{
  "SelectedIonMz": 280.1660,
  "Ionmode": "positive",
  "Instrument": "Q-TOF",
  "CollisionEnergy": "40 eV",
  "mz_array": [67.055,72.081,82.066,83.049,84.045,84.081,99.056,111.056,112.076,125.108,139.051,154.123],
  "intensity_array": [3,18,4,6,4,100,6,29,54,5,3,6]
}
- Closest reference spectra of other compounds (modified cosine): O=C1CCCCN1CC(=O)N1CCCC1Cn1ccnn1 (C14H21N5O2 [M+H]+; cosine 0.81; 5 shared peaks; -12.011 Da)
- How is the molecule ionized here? [M+H]+
- From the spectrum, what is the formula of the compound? C14H21N3O3
- Formula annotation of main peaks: 154.123 C9H16NO+, 125.108 C7H13N2+, 112.076 C6H10NO+, 111.056 C5H7N2O+, 99.056 C4H7N2O+, 84.081 C5H10N+, 83.049 C5H7O+, 72.081 C4H10N+
- Give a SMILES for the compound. Cc1cc(NC(=O)CN(CC2CCOC2)C2CC2)no1
